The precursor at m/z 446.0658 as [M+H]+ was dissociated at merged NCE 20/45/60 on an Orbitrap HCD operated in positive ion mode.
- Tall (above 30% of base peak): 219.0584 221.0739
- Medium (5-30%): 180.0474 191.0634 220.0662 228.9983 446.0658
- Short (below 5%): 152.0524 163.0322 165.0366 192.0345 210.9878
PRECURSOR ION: C17H16ClF3N5O2S+
FORMULA: C17H15ClF3N5O2S
CLASS: Organoheterocyclic compounds > Thienopyrimidines
SMILES: Cc1nc2sc3c(c2c(=O)n1NC(=O)c1nn(C)c(C(F)(F)F)c1Cl)CCCC3
